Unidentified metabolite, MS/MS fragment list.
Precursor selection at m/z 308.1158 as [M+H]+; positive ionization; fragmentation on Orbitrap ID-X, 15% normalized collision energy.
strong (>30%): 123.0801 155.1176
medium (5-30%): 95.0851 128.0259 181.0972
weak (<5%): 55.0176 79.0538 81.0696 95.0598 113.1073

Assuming [M+H]+, subtracting the adduct gives 308.1158 - 1.0073 = 307.1085 Da for the neutral.
Elemental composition C15H18ClN3O2 (-0.8 ppm, RDBE 8), picked from 19 formulas within 5 ppm.
Key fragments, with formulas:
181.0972 C9H13N2O2+, loss of C6H6ClN
155.1176 C8H15N2O+, loss of C7H4ClNO
128.0259 C6H7ClN+, loss of C9H12N2O2
123.0801 C8H11O+, loss of C7H8ClN3O
95.0851 C7H11+, loss of C8H8ClN3O2
79.0538 C6H7+, loss of C9H12ClN3O2
Which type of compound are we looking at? Benzene and substituted derivatives / N-phenylureas
Our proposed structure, O=C(NNC(=O)C1C2CCCCC21)Nc1ccc(Cl)cc1, matches the formula C15H18ClN3O2.
